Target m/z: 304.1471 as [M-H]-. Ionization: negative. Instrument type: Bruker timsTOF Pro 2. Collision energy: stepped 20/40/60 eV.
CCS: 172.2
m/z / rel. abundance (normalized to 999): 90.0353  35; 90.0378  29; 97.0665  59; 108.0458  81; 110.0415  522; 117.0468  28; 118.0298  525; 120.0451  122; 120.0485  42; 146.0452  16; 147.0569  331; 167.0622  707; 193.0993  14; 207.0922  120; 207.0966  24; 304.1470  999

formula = C16H20FN3O2
smiles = CCC(NCC(=O)Nc1ccccc1F)c1c(C)noc1C
